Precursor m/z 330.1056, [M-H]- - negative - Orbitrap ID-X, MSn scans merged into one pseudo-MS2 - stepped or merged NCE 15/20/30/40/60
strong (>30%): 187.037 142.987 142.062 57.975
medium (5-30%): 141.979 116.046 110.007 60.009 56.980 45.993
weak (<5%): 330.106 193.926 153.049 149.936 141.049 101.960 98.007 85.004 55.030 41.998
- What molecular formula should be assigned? C12H21N5O2S2
- Exercise: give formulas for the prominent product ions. 187.037 C7H11N2S2-, 142.987 C5H5NS2-, 142.062 C5H8N3O2-, 110.007 C5H4NS-, 45.993 NO2-
- To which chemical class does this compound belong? Azoles / Thiazoles
- SMILES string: CNC(=C[N+](=O)[O-])NCCSCc1csc(CN(C)C)n1
- Compound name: Axid Ar
